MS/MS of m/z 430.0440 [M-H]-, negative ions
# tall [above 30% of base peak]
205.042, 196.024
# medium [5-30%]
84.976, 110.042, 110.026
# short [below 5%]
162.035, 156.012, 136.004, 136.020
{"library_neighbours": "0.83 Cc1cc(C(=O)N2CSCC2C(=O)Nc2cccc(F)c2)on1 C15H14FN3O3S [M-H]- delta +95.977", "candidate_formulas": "C20H15ClFN3O3S (+1.4 ppm), C10H23Cl2N3O9S (-4.5 ppm), C21H7F6N3O (+4.5 ppm), C15H21Cl2F2N3OS2 (+9.7 ppm); 292 CHNOPSFCl formulas within 10 ppm", "formula": "C20H15ClFN3O3S", "precursor_ion": "C20H14ClFN3O3S-", "fragments": "196.024 C9H7FNOS-, 110.042 C6H5FN-", "smiles": "O=C(Nc1cccc(F)c1)C1CSCN1C(=O)c1cc(-c2cccc(Cl)c2)no1", "instrument": "Bruker timsTOF Pro 2", "collision_energy": "40 eV", "ccs": "196.1"}
